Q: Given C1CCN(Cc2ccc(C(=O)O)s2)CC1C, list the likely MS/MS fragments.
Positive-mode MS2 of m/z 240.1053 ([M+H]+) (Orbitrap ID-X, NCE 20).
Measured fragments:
   Product m/z      intensity
-----------------------------
       141.001           1.00
       240.106           0.59
        97.011           0.17
        98.096           0.10
       171.048           0.05
